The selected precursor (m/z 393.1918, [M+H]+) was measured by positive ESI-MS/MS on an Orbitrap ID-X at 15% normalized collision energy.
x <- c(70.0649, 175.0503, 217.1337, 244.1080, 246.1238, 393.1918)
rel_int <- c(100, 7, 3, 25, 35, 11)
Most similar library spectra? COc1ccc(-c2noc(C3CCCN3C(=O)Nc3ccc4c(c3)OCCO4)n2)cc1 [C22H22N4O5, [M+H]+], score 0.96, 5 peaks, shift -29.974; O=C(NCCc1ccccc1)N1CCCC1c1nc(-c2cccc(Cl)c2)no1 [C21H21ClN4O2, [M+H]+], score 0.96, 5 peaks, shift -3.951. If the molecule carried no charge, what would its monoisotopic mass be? 392.1848. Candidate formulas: C16H31F3O5S (+0.2 ppm), C22H24N4O3 (-0.8 ppm), C13H30ClFN4O6 (+1.9 ppm), C19H33FO3S2 (-2.5 ppm), C19H25FN4O4 (-3.7 ppm); 45 CHNOPSFCl formulas within 5 ppm. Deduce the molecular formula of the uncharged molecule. C22H24N4O3. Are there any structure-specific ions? 70.0649 = pyrrolinium (proline/pyrrolidine immonium). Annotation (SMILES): c1(-c2cccc(OC)c2)noc(C2CCCN2C(=O)Nc2cc(C)cc(C)c2)n1.
